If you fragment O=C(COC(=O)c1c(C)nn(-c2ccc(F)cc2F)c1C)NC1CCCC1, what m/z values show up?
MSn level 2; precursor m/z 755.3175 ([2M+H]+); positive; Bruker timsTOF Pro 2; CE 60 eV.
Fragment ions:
mz,intensity,formula
126.0923,3,C7H12NO+
235.0681,100,C12H9F2N2O+
236.0634,3,
253.0772,54,
Collision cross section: 274.0
